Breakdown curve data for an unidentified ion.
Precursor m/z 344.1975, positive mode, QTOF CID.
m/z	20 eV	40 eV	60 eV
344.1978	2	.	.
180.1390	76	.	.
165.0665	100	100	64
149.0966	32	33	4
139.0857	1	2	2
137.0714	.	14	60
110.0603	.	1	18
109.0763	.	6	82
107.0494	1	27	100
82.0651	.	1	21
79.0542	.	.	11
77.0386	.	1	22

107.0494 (C7H7O+) becomes the base peak at high energy, while 165.0665 (C8H9N2O2+) holds that role at low energy.
Question: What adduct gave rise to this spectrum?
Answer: [M+H]+
Question: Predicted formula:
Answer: C19H25N3O3
Question: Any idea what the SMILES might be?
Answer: Cc1ccn(C)c(=O)c1NC(=O)N(C)Cc1cccc(OC(C)C)c1
